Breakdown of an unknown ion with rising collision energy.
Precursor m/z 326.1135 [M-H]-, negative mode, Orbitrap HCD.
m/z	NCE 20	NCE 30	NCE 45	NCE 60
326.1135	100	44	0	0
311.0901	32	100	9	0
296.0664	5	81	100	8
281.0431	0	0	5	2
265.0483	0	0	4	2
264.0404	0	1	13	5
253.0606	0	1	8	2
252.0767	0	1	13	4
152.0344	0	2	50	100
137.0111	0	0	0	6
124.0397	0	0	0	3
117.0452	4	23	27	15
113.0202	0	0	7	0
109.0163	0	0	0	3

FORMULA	C17H17N3O4
SMILES	COc1cc(NC(=O)c2n[nH]c3ccccc23)cc(OC)c1OC
